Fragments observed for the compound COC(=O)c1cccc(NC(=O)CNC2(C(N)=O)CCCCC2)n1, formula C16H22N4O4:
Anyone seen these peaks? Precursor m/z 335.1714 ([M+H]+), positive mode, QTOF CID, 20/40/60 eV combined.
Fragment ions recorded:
- tall, over 30%: 153.067,193.062,290.151
- medium, 5 to 30%: 93.046,98.097,105.046,110.097,121.041,138.092,335.172
- short, up to 5%: 81.071,233.129
Ion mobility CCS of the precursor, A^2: 178.7
